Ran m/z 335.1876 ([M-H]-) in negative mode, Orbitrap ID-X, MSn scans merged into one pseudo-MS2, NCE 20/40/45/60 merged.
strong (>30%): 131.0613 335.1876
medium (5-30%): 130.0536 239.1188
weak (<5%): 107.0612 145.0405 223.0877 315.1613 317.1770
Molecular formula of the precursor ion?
C20H23N4O-
Elemental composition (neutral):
C20H24N4O
Determine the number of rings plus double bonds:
11
Compound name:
11-(1,5-dimethyl-1H-pyrazol-4-yl)-3,3-dimethyl-3,4,10,11-tetrahydro-2H-dibenzo[b,e][1,4]diazepin-1-ol
Deduced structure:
Cc1c(C2Nc3ccccc3NC3=C2C(=O)CC(C)(C)C3)cnn1C
